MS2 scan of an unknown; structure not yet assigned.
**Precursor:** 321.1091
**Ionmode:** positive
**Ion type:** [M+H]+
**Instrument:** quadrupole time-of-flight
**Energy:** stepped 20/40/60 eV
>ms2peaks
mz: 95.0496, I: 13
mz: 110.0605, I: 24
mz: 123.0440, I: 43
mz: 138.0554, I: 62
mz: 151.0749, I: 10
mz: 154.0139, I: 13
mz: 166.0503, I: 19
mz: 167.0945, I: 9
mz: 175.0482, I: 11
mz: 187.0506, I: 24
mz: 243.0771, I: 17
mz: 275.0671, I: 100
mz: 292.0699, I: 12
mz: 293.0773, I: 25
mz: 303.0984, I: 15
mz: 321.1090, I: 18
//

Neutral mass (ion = [M+H]+): 321.1091 - 1.0073 = 320.1018 Da.
Formula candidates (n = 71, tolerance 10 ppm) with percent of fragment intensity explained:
C12H17FN2O7 -0.5 ppm, 94%
C15H16N2O6 +3.1 ppm, 100%
C13H18F2N2O3S +3.8 ppm, 94%
Consensus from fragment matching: C15H16N2O6 (+3.1 ppm error, RDBE 9).
MS2 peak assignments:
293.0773 C13H13N2O6+, loss of ethylene (C2H4)
275.0671 C13H11N2O5+, loss of ethanol (C2H6O)
187.0506 C10H7N2O2+, loss of C5H10O4
138.0554 C7H8NO2+, loss of C8H9NO4
123.0440 C7H7O2+, loss of C8H10N2O4
The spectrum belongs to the C15H16N2O6 compound COc1ccc(OCC)c(NC(=O)c2cc(C(=O)OC)on2)c1.
